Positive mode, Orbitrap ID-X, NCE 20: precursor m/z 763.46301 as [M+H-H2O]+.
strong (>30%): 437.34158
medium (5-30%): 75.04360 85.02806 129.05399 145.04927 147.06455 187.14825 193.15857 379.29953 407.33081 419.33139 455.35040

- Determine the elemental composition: C42H68O13
- Chemotaxonomic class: Lipids and lipid-like molecules / Prenol lipids
- Natural-product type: Terpenoids > Triterpenoids
- Which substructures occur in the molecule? alcohol, glycoside
- Annotated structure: C1(O)CC2(C)C(=C3CC(C)(C)CCC31CO)C=CC1C3(C)CCC(OC4OC(C)C(O)C(OC5OC(CO)C(O)C(O)C5O)C4O)C(C)(CO)C3CCC12C
- Proper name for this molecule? saikosaponin B
- Documented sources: Bupleurum falcatum, Bupleurum smithii, Bupleurum chinense
